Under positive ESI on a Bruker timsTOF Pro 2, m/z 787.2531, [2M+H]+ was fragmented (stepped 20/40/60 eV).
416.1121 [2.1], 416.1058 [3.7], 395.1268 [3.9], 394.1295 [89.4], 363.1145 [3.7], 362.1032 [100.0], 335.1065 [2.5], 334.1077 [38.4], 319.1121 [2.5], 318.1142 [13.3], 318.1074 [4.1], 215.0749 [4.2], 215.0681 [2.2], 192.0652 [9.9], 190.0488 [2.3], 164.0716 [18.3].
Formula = C22H19NO6
Fragments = 394.1295 C22H20NO6+; 362.1032 C21H16NO5+; 334.1077 C20H16NO4+; 318.1142 C20H16NO3+; 192.0652 C10H10NO3+; 164.0716 C9H10NO2+
Smiles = COC(=O)c1ccc2ccccc2c1OCC(=O)Nc1ccc2c(c1)OCCO2
